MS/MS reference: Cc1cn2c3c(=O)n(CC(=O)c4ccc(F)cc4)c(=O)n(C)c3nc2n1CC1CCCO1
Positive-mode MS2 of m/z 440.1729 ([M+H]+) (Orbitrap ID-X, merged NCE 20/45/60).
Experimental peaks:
>30%: 261.1345; 440.1723 [C22H23FN5O4+] | 5-30%: 43.0176 [C2H3O+]; 67.0538 [C5H7+]; 85.0643 [C5H9O+]; 149.0817; 177.0769; 233.1395; 316.1409 [C15H18N5O3+]; 356.1154 [C17H15FN5O3+] | <5%: 232.0831 [C10H10N5O2+]; 304.1408 [C14H18N5O3+]
